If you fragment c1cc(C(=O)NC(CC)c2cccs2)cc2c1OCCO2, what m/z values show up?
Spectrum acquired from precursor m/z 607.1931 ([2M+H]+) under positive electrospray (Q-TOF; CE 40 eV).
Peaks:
97.0117 5; 125.0425 100; 137.0600 3; 161.1315 2; 163.0396 22; 180.0662 63; 220.0966 6; 304.1015 11
Ion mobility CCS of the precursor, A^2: 242.5
